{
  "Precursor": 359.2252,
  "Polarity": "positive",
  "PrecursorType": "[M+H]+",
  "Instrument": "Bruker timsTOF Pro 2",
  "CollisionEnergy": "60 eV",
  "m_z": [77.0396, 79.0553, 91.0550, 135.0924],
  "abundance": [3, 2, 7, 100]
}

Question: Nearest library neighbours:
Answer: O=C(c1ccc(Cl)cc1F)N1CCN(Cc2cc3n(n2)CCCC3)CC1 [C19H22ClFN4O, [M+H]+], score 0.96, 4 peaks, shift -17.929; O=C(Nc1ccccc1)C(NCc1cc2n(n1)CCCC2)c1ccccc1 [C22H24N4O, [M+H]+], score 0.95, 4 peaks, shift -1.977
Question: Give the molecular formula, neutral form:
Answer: C20H27FN4O
Question: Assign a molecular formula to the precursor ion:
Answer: C20H28FN4O+
Question: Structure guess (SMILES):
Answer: CC(C)(C)N(CC(=O)Nc1ccc(F)cc1)Cc1cc2n(n1)CCCC2
Question: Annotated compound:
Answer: 2-[tert-butyl({4H,5H,6H,7H-pyrazolo[1,5-a]pyridin-2-yl}methyl)amino]-N-(4-fluorophenyl)acetamide
